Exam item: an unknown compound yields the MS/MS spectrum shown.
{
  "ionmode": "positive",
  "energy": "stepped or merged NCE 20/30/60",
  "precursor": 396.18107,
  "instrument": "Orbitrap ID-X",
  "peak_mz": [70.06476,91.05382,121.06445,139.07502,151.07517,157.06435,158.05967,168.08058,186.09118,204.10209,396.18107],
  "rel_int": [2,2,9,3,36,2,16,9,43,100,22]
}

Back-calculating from [M+H]+, 396.18107 - 1.0073 yields a neutral mass of 395.1738 Da.
Candidate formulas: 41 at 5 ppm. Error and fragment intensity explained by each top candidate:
C16H25N7O3S -0.4 ppm, 100%
C23H25NO5 +1.3 ppm, 100%
C20H26FNO6 -1.6 ppm, 100%
Tied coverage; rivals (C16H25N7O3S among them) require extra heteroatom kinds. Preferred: C23H25NO5, +1.3 ppm, RDBE 12.
Fragments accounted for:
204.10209 C12H14NO2+, loss of C11H12O3
186.09118 C12H12NO+, loss of C11H14O4
168.08058 C12H10N+, loss of C11H16O5
158.05967 C10H8NO+, loss of C13H18O4
151.07517 C9H11O2+, loss of C14H15NO3
Which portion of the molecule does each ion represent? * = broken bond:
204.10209 *N1CCCC2(C1)OC(=O)c1ccccc12
151.07517 *Cc1ccc(OC)cc1OC
The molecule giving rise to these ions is COc1ccc(CCC(=O)N2CCCC3(C2)OC(=O)c2ccccc23)c(OC)c1 (C23H25NO5).
